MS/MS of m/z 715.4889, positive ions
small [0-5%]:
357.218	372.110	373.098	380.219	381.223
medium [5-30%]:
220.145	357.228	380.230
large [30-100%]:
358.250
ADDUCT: [2M+H]+
FORMULA: C21H31N3O2
FRAGMENTS: 358.250 C21H32N3O2+, 220.145 C12H18N3O+
SMILES: CN(CC1CCN(C(=O)CCCC2CCCC2)C1)C(=O)c1cccnc1
INSTRUMENT: Bruker timsTOF Pro 2
COLLISION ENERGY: 40 eV
CCS: 271.0
